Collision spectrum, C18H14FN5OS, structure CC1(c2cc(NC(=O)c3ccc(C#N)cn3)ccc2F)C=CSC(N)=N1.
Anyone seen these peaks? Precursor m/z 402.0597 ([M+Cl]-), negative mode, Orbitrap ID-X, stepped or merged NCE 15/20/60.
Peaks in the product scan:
# peak_mz,INTENSITY,assignment
103.0298,540,C6H3N2-
200.0168,225,C11H6NOS-
304.0538,894,C17H10N3OS-
324.0603,335,C17H11FN3OS-
366.0817,1000,C18H13FN5OS-
